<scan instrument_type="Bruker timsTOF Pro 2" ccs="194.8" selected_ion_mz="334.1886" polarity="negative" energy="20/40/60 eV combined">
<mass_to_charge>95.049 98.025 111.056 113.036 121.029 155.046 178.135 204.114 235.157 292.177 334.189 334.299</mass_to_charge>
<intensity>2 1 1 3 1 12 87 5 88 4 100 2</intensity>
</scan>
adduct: [M-H]-
candidate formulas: C16H25N5O3 (+0.4 ppm), C10H26N9O2P (+3.5 ppm), C14H24F3N5O (+7.7 ppm); 17 CHNOPSFCl formulas within 10 ppm
formula: C16H25N5O3
precursor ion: C16H24N5O3-
fragments: 235.157 C12H19N4O-, 178.135 C10H16N3-, 155.046 C6H7N2O3-
rdbe: 7
groups: amide; pyrazole
smiles: CC(=O)NCC(=O)NCC(=O)Nc1cc(CC2CCCCC2)n[nH]1
name: N-({[3-(cyclohexylmethyl)-1H-pyrazol-5-yl]carbamoyl}methyl)-2-acetamidoacetamide
